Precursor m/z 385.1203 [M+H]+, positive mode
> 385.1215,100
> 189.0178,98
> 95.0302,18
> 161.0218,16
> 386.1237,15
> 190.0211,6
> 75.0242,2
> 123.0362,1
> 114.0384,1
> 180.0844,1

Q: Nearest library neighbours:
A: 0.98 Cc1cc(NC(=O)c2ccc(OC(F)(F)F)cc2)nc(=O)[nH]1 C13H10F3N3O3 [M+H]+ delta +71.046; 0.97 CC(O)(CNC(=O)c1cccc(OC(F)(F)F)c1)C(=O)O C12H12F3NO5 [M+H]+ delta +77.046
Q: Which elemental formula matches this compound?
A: C18H19F3N2O2S
Q: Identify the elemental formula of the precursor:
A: C18H20F3N2O2S+
Q: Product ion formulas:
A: 161.0218 C7H4F3O+
Q: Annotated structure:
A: Cc1nc(C2CCN(C(=O)c3cccc(OC(F)(F)F)c3)CC2)sc1C
Q: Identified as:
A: 4-(4,5-dimethyl-1,3-thiazol-2-yl)-1-[3-(trifluoromethoxy)benzoyl]piperidine
Q: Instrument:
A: Bruker timsTOF Pro 2
Q: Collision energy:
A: 20/40/60 eV combined
Q: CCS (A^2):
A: 181.8
